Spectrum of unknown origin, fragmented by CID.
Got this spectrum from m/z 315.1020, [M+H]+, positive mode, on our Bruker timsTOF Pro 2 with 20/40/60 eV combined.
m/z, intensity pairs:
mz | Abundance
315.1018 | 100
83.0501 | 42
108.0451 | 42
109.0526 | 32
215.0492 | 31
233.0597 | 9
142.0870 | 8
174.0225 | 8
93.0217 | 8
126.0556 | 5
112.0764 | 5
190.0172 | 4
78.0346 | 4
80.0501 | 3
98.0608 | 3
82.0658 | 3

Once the [M+H]+ adduct is accounted for, M = 315.1020 - 1.0073 = 314.0947 Da.
Of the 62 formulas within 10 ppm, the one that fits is C13H18N2O5S (+3.4 ppm, RDBE 6).
Interpretation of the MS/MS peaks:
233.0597 C8H13N2O4S+, loss of C5H6O
215.0492 C8H11N2O3S+, loss of C5H8O2
109.0526 C6H7NO+, loss of C7H12NO4S
108.0451 C6H6NO+, loss of C7H13NO4S
83.0501 C5H7O+, loss of C8H12N2O4S
Each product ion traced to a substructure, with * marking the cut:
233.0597 *OCCN(*)S(=O)(=O)c1cncc(OC)c1
215.0492 *CCN(*)S(=O)(=O)c1cncc(OC)c1
109.0526 *c1cncc(OC)c1
108.0451 *c1cncc(OC)c1
Pretty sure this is 6-[(5-methoxypyridin-3-yl)sulfonyl]-2,9-dioxa-6-azaspiro[4.5]decane, C13H18N2O5S, SMILES COc1cncc(S(=O)(=O)N2CCOCC23CCOC3)c1.
